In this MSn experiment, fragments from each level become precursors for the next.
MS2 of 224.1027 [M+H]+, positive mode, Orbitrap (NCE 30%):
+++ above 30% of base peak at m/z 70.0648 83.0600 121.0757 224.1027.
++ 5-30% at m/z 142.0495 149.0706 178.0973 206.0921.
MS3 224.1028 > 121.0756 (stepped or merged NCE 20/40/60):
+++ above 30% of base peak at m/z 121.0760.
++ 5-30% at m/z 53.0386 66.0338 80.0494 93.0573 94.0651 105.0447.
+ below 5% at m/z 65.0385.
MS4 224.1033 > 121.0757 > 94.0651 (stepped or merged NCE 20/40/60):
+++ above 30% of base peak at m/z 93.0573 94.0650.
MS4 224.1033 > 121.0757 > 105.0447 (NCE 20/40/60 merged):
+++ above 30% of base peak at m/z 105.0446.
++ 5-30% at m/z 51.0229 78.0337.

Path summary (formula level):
C10H14N3O3+ -(C3H5NO3)-> C7H9N2+ -(CHN)-> C6H8N+
C10H14N3O3+ -(C3H5NO3)-> C7H9N2+ -(CH4)-> C6H5N2+
- Identify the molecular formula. C10H13N3O3
- Which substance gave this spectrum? 1-methyl-2-(1-methyl-1H-pyrazol-5-yl)-5-oxopyrrolidine-3-carboxylic acid
- Give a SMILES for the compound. CN1C(=O)CC(C(=O)O)C1c1ccnn1C
